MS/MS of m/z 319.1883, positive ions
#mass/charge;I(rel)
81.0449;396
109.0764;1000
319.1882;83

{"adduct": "[M+H]+", "neutral_mass": "318.1804", "candidate_formulas": "C15H22N6O2 (+1.9 ppm), C14H27ClN4O2 (-3.9 ppm), C17H28F2OS (-5.9 ppm), C19H26O4 (-6.6 ppm), C13H21F3N6 (+9.6 ppm); 24 CHNOPSFCl formulas within 10 ppm", "formula": "C15H22N6O2", "rdbe": "8", "smiles": "CCn1cc(CN2CCC(NC(C)=O)(c3nc(C)no3)C2)cn1", "instrument": "Bruker timsTOF Pro 2", "collision_energy": "stepped 20/40/60 eV", "ccs": "177.9"}
